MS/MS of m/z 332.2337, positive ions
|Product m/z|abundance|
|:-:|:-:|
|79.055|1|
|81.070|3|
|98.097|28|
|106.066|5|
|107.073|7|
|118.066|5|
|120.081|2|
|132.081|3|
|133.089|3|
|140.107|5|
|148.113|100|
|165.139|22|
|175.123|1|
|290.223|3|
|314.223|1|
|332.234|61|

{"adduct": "[M+H]+", "formula": "C19H29N3O2", "name": "(2R)-3-cyclobutyl-2-acetamido-N-[2-methyl-2-(3-methylpyridin-2-yl)propyl]propanamide", "smiles": "CC(=O)NC(CC1CCC1)C(=O)NCC(C)(C)c1ncccc1C", "instrument": "Bruker timsTOF Pro 2", "collision_energy": "stepped 20/40/60 eV", "ccs": "182.2"}
